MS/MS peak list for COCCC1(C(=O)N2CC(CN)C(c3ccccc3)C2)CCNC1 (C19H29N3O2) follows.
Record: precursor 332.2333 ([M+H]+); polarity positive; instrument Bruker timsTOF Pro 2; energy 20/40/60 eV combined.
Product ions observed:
96.082(208) C6H10N+
126.092(264) C7H12NO+
128.108(85) C7H14NO+
131.087(21) C10H11+
156.103(230) C8H14NO2+
160.113(42) C11H14N+
177.139(110) C11H17N2+
189.140(24) C12H17N2+
300.207(56) C18H26N3O+
332.234(1000) C19H30N3O2+
CCS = 183.9
